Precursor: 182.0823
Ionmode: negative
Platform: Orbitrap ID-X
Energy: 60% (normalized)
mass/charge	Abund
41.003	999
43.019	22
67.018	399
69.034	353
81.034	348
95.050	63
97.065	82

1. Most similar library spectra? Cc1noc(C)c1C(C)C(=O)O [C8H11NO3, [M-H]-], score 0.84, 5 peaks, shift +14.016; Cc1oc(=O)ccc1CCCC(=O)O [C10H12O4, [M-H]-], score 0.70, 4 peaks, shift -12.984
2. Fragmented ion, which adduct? [M-H]-
3. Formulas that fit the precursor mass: C9H13NO3 (+0.2 ppm), C7H15F2NS (+1.4 ppm), C4H14ClN5O (+4.9 ppm)
4. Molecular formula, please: C9H13NO3
5. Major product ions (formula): 95.050 C6H7O-; 81.034 C5H5O-; 69.034 C4H5O-; 67.018 C4H3O-; 41.003 C2HO-
6. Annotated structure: CCC(C(=O)O)c1c(C)noc1C
